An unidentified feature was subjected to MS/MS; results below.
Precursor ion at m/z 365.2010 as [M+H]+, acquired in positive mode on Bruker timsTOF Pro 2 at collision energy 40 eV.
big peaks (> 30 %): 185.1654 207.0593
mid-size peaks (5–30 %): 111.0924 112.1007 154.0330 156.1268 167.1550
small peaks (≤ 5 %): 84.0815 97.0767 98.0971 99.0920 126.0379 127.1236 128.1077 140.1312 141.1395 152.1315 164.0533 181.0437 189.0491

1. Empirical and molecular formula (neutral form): C18H28N4O2S
2. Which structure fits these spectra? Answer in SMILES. Cc1sc2nc(C(C)N3CCN(CC(C)(C)O)CC3)[nH]c(=O)c2c1C
